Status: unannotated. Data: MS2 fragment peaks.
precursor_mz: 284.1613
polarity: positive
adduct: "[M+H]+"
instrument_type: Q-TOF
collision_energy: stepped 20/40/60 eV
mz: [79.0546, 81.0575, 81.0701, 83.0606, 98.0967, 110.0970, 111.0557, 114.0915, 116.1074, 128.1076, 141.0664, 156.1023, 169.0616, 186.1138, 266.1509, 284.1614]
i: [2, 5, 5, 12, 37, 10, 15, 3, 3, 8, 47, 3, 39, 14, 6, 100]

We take [M+H]+, so the intact neutral weighs 284.1613 - 1.0073 = 283.1540 Da.
Candidates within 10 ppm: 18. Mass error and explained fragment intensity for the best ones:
C13H21N3O4 +2.9 ppm, 93%
C11H23F2N3OS +3.7 ppm, 61%
C11H18FN7O -5.9 ppm, 48%
m/z 141.0664: C6H9N2O2+ (C13H21N3O4); unassigned (C11H23F2N3OS).
Final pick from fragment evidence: C13H21N3O4, at +2.9 ppm, RDBE 5.
Interpreting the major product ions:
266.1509 C13H20N3O3+, loss of water (H2O)
186.1138 C9H16NO3+, loss of C4H6N2O
169.0616 C7H9N2O3+, loss of C6H13NO
141.0664 C6H9N2O2+, loss of C7H13NO2
128.1076 C7H14NO+, loss of C6H8N2O3
111.0557 C5H7N2O+, loss of C8H15NO3
110.0970 C7H12N+, loss of C6H10N2O4
98.0967 C6H12N+, loss of C7H10N2O4
83.0606 C4H7N2+, loss of C9H15NO4
For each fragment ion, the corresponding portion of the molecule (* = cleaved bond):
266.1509 *C1CCC(C)N(C(=O)COCc2nc(CC)no2)C1
186.1138 *COCC(=O)N1CC(O)CCC1C
169.0616 *C(=O)COCc1nc(CC)no1
141.0664 *COCc1nc(CC)no1
Our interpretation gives rac-2-[(3-ethyl-1,2,4-oxadiazol-5-yl)methoxy]-1-[(2R,5R)-5-hydroxy-2-methylpiperidin-1-yl]ethan-1-one (C13H21N3O4): OC1CCC(C)N(C(=O)COCc2nc(CC)no2)C1
No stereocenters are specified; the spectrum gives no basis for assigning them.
